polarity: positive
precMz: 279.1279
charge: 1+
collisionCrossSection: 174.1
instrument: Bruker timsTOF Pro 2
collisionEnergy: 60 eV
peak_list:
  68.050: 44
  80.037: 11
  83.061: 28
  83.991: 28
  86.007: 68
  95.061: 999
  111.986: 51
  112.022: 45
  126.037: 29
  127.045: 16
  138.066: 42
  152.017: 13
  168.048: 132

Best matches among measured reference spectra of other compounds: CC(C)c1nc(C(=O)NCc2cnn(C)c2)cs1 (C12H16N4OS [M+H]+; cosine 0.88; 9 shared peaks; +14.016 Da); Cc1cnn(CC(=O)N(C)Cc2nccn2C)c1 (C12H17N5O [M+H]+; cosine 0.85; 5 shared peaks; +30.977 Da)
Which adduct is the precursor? [M+H]+
Deduce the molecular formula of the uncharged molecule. C13H18N4OS
Which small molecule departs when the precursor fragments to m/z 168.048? C5H9N3
Translate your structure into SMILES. Cn1nccc1CNC(=O)c1csc(C(C)(C)C)n1
